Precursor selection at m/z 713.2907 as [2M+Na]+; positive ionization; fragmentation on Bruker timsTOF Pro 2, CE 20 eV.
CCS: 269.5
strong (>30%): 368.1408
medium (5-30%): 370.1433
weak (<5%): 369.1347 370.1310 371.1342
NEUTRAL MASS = 345.1511
FORMULA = C18H23N3O2S
PRECURSOR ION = C36H46N6NaO4S2+
